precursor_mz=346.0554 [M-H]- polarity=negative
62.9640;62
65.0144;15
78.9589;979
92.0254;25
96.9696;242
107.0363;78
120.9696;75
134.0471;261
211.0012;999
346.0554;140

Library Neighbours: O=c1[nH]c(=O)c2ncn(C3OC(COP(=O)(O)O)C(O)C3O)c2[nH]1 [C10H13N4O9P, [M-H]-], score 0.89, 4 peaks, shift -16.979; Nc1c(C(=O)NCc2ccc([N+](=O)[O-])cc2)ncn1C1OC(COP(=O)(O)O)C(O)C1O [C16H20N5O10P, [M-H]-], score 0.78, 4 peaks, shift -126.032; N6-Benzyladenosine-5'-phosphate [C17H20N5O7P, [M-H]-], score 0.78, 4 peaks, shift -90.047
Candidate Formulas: C9H15F6NO4S (+0.2 ppm), C12H12ClF6N3 (+0.8 ppm), C10H14N5O7P (-1.2 ppm), C11H18N5O2PS2 (-3.7 ppm); 52 CHNOPSFCl formulas within 5 ppm
Formula: C10H14N5O7P
Diagnostic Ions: 134.0471 = deprotonated adenine, 96.9696 = dihydrogen phosphate, 78.9589 = metaphosphate
Class: Nucleosides, nucleotides, and analogues / Ribonucleoside 3'-phosphates
Smiles: Nc1ncnc2c1ncn2C1OC(CO)C(OP(=O)(O)O)C1O
Name: 3'-Adenylic acid
Main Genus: Homo
Instrument: Orbitrap ID-X, MSn scans merged into one pseudo-MS2
Collision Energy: NCE 20/30/40/60 merged
